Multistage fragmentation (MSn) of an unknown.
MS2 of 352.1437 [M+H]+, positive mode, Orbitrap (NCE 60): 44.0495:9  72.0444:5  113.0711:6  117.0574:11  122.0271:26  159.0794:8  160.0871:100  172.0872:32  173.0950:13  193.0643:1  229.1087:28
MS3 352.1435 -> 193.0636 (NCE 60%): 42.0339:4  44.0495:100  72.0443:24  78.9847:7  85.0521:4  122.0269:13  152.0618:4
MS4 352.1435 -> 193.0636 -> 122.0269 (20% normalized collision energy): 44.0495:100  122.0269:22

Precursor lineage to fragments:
C15H22N5O3S+ -(C9H9N3)-> C6H13N2O3S+ -(C3H5NO)-> C3H8NO2S+
Molecular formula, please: C15H21N5O3S. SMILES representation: Cc1cc(-c2ccncc2)nn1CCNC(=O)CN(C)S(C)(=O)=O.
